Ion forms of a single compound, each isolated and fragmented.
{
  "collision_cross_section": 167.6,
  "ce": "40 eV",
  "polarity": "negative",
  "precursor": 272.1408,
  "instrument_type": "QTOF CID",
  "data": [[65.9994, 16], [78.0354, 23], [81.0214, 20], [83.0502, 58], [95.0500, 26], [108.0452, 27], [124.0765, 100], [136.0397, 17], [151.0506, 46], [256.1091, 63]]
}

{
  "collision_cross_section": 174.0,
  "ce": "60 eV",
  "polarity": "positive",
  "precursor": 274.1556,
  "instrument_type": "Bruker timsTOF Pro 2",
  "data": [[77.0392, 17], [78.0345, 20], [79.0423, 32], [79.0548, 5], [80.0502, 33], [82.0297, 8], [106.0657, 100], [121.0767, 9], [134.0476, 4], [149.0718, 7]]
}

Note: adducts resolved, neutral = 273.1481 from 272.1408 as [M-H]-; 273.1483 from 274.1556 as [M+H]+.
- Anyone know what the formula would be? C15H19N3O2
- Major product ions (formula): from the [M+H]+ precursor, 106.0657 C7H8N+; 80.0502 C5H6N+; 79.0423 C5H5N+; 78.0345 C5H4N+; 77.0392 C6H5+
- Write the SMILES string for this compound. C(C)(C)c1onc(C)c1C(=O)NC(C)c1cccnc1
